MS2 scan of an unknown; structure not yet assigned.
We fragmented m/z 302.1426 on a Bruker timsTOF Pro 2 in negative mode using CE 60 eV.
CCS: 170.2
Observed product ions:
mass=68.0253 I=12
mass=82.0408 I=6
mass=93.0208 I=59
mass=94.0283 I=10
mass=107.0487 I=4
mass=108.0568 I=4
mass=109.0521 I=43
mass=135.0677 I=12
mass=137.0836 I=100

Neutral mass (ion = [M-H]-): 302.1426 + 1.0073 = 303.1499 Da.
Mass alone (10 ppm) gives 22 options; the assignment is C15H18FN5O, error +1.1 ppm, RDBE 9.
Candidate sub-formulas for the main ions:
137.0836 C6H9N4-, loss of C9H8FNO
135.0677 C6H7N4-, loss of C9H10FNO
109.0521 C4H5N4-, loss of C11H12FNO
108.0568 C5H6N3-, loss of C10H11FN2O
94.0283 C5H4NO-, loss of C10H13FN4
93.0208 C3HN4-, loss of C12H16FNO
82.0408 C3H4N3-, loss of C12H13FN2O
68.0253 C2H2N3-, loss of C13H15FN2O
Fragment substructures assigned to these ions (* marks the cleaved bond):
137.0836 *N1CCCC1c1nc[nH]n1
135.0677 *N1CCCC1c1nc[nH]n1
108.0568 *CCC(*)c1nc[nH]n1
94.0283 *C(=O)N1CCCC1*
ID: c1(F)ccc(CCNC(=O)N2CCCC2c2nc[nH]n2)cc1  FORMULA: C15H18FN5O
